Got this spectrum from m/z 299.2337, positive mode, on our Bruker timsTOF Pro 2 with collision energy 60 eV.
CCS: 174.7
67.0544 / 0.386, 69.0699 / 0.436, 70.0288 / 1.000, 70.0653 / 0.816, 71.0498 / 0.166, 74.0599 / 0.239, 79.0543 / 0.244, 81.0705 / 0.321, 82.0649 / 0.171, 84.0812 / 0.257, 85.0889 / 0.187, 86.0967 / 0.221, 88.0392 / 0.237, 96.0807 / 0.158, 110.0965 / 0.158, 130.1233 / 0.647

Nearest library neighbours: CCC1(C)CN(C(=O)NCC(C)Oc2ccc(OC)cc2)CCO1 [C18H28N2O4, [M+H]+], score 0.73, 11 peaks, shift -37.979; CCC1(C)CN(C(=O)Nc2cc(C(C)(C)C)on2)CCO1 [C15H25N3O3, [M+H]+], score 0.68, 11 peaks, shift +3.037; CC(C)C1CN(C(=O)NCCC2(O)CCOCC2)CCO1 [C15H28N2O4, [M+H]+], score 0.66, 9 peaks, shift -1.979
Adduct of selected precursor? [M+H]+
What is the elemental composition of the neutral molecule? C16H30N2O3
Neutral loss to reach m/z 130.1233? C9H15NO2
Write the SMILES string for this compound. CCC1(C)CN(C(=O)NCCCC2CCCCO2)CCO1
